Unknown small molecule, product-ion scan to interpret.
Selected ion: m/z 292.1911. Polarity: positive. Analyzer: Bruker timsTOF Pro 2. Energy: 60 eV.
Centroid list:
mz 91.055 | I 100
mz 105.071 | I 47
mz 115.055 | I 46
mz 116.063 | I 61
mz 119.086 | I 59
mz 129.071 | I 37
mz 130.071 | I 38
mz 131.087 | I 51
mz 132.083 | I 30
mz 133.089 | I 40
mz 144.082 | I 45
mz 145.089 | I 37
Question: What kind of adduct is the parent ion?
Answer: [M+H]+
Question: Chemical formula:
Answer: C17H25NO3
Question: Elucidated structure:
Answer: Cc1ccc(C)c(C2CN(CCCC(=O)O)C(C)CO2)c1
